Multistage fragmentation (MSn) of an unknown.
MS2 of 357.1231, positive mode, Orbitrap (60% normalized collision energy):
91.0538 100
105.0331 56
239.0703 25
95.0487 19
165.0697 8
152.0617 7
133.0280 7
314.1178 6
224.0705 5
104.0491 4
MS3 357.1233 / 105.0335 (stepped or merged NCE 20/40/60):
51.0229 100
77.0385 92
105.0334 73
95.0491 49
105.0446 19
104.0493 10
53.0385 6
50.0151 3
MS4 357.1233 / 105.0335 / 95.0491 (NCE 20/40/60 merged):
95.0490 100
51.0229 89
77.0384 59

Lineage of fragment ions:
C22H17N2O3+, minus C15H12N2O2 gives C7H5O+
What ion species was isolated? [M+H]+
Deduce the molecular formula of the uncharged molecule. C22H16N2O3
Putative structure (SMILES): O=C(OCc1ccccc1)c1cccc(-c2nnc(-c3ccccc3)o2)c1
